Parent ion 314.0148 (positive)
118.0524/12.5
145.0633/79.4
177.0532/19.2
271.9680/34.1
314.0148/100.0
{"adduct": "[M+H]+", "formula": "C11H12IN3", "fragments": "271.9680 C8H7IN3+; 145.0633 C8H7N3+", "rdbe": "7", "groups": "benzene ring, pyrimidine", "smiles": "CC(C)Nc1ncnc2ccc(I)cc12", "instrument": "Orbitrap ID-X", "collision_energy": "merged NCE 20/45/60"}
